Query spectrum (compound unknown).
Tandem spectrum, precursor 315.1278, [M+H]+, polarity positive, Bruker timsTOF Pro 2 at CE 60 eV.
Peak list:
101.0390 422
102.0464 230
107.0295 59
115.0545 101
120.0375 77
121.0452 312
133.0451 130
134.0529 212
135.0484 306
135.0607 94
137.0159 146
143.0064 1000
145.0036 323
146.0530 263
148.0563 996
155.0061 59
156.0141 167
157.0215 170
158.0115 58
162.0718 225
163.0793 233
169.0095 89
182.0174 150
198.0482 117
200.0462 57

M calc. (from [M+H]+): 315.1278 - 1.0073 = 314.1205 Da
formula_candidates=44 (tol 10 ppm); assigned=C15H20ClFN2O2; error=+2.5 ppm; rdbe=6
Here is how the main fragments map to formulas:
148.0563 C9H7FN+, loss of C6H14ClNO2
143.0064 C7H5ClF+, loss of C8H16N2O2
135.0484 C8H6FN+, loss of C7H15ClNO2
121.0452 C8H6F+, loss of C7H15ClN2O2
101.0390 C8H5+, loss of C7H16ClFN2O2
Cleavage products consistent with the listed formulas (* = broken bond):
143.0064 *C(*)c1ccc(F)c(Cl)c1
Note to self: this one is CCNC(=O)CCN1CCOC(c2ccc(F)c(Cl)c2)C1, C15H20ClFN2O2.
